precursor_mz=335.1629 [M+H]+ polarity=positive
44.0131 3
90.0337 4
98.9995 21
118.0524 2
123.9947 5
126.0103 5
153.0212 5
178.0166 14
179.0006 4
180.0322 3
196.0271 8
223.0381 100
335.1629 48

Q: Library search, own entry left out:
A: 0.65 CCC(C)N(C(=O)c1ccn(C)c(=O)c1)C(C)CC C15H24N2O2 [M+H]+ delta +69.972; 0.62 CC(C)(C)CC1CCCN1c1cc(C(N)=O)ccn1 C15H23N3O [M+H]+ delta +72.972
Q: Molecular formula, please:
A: C17H23ClN4O
Q: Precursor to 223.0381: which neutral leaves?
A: C8H16
Q: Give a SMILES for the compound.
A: CC(C)(C)CC(C)(C)NC(=O)c1cc(-n2cnnc2)ccc1Cl
Q: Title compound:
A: 2-chloro-N-(1,1,3,3-tetramethylbutyl)-5-(4H-1,2,4-triazol-4-yl)benzamide
Q: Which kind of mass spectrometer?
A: Orbitrap ID-X, MSn scans merged into one pseudo-MS2
Q: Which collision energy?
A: merged NCE 20/40/45/60
